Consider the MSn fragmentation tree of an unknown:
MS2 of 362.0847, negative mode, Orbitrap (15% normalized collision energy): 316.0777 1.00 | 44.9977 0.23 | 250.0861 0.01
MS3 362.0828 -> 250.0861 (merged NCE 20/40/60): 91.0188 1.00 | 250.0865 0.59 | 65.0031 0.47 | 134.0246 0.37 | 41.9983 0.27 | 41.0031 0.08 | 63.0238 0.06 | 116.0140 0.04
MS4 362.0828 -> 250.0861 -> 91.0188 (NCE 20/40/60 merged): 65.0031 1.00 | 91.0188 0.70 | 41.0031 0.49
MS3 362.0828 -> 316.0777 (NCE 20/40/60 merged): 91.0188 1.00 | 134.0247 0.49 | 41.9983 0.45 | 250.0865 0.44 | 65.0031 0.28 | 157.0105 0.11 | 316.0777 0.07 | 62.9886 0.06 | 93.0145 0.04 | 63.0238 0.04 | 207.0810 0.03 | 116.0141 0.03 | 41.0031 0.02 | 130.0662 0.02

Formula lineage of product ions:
C18H14F2NO5- -(C2H2F2O3)-> C16H12NO2- -(C10H9NO)-> C6H3O-
C18H14F2NO5- -(CH2O2)-> C17H12F2NO3-
1. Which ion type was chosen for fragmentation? [M+HCOO]-
2. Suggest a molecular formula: C17H13F2NO3
3. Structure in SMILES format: O=C(NC1Cc2ccccc2C1)c1ccc2c(c1)OC(F)(F)O2
